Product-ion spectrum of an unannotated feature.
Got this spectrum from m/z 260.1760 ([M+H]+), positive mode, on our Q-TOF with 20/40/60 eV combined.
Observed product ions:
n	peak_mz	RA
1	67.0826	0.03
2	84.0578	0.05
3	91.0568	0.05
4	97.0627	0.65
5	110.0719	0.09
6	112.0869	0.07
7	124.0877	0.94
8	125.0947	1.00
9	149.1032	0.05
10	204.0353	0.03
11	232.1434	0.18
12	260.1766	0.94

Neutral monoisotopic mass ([M+H]+): 260.1760 - 1.0073 = 259.1687 Da
formula_candidates=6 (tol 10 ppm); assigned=C15H21N3O; error=+1.0 ppm; rdbe=7
Consistent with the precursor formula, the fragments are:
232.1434 C13H18N3O+, loss of ethylene (C2H4)
124.0877 C6H10N3+, loss of C9H12O
112.0869 C5H10N3+, loss of C10H12O
110.0719 C5H8N3+, loss of C10H14O
Compound: 4-ethyl-3-[(2-ethyl-5-methylphenoxy)methyl]-5-methyl-4H-1,2,4-triazole. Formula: C15H21N3O. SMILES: CCc1ccc(C)cc1OCc1nnc(C)n1CC.
